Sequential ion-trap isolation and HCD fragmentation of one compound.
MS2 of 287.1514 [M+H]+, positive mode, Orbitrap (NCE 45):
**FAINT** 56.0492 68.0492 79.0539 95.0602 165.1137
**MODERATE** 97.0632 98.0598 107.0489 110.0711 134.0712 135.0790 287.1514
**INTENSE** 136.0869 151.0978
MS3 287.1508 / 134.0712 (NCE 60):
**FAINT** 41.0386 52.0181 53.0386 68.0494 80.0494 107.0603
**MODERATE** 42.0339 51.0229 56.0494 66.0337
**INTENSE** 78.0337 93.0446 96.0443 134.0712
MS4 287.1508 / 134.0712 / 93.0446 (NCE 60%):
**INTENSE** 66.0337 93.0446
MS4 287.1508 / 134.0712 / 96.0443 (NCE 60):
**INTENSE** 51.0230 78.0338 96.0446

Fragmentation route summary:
C15H19N4O2+, minus C8H11NO2 gives C7H8N3+, minus C2H3N gives C5H5N2+
Q: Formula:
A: C15H18N4O2
Q: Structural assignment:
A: Cc1nc2n(n1)CC(NC(=O)COc1ccccc1)CC2
